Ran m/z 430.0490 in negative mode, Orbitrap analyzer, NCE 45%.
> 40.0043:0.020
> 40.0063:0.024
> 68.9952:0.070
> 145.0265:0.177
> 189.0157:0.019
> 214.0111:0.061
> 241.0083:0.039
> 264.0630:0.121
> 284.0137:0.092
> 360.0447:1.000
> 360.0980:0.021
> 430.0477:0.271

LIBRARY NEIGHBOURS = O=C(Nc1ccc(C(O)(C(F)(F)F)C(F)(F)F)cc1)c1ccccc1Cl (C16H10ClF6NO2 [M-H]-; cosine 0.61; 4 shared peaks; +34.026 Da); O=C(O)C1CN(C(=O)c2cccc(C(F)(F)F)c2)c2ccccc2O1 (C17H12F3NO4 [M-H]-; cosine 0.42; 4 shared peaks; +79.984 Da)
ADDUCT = [M-H]-
FORMULA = C17H10F9NO2
FRAGMENTS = 145.0265 C7H4F3-; 68.9952 CF3-
SMILES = O=C(Nc1ccc(C(O)(C(F)(F)F)C(F)(F)F)cc1)c1ccc(C(F)(F)F)cc1
